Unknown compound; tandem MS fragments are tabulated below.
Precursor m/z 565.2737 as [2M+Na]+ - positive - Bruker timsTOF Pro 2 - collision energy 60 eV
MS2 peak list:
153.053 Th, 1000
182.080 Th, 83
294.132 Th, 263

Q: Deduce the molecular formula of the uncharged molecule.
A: C13H21NO5
Q: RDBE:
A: 4
Q: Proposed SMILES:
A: O=C(O)CN(C(=O)CC1CCCO1)C1CCOCC1
